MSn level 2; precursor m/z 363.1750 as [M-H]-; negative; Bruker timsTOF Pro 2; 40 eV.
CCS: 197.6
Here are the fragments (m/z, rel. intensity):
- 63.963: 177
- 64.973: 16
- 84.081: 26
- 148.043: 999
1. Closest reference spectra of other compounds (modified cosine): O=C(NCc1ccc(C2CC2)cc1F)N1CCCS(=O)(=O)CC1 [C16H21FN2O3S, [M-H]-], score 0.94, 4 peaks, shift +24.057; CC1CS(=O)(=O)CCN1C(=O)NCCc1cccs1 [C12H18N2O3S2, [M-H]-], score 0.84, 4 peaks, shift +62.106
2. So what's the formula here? C19H28N2O3S
3. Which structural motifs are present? sulfone, urea, benzene ring
4. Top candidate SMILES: O=C(NCc1ccc(C2CCCCC2)cc1)N1CCCS(=O)(=O)CC1
5. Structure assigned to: N-[(4-cyclohexylphenyl)methyl]-1,1-dioxo-1lambda6,4-thiazepane-4-carboxamide
